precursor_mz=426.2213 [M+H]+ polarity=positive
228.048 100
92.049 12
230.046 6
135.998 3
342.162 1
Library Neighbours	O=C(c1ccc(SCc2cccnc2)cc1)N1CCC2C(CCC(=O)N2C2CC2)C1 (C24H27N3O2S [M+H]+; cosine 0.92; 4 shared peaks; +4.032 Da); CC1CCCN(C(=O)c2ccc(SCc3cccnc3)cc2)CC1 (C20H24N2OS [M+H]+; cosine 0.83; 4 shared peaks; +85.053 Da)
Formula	C24H31N3O2S
Fragments	228.048 C13H10NOS+, 92.049 C6H6N+
Smiles	CC1CN(C(=O)C(C)(C)C)CC(C)N1C(=O)c1ccc(SCc2cccnc2)cc1
Name	1-[3,5-dimethyl-4-(4-{[(pyridin-3-yl)methyl]sulfanyl}benzoyl)piperazin-1-yl]-2,2-dimethylpropan-1-one
Instrument	Bruker timsTOF Pro 2
Collision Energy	40 eV
Ccs	193.2
